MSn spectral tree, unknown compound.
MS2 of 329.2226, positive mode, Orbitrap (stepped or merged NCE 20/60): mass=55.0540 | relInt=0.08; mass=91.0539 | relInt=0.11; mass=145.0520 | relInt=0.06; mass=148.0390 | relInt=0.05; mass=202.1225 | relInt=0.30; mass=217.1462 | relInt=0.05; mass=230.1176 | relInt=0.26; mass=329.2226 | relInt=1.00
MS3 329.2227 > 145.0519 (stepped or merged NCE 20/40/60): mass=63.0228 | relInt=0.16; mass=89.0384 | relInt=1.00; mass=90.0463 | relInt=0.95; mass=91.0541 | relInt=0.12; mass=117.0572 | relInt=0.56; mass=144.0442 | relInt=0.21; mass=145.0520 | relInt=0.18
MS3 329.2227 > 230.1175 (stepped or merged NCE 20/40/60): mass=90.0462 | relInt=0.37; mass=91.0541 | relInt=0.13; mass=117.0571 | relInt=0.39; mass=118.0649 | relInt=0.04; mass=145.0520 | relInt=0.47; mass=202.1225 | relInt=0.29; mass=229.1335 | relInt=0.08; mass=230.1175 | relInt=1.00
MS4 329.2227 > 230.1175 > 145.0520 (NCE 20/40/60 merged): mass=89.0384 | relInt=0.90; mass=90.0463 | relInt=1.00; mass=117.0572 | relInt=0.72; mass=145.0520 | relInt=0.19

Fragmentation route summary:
C20H29N2O2+ -(C11H22NO)-> C9H7NO+
C20H29N2O2+ -(C6H13N)-> C14H16NO2+ -(C5H9O)-> C9H7NO+
Adduct	[M+H]+
Formula	C20H28N2O2
Smiles	CC(C)(C)C1COC(c2cccc(C3=NC(C(C)(C)C)CO3)c2)=N1
